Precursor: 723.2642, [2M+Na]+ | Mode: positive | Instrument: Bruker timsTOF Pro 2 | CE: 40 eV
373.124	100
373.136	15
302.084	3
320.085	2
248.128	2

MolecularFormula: C19H18N4O3
Connectivity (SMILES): CC1Oc2ccccc2N(CC(=O)NCc2ccn3ccnc3c2)C1=O
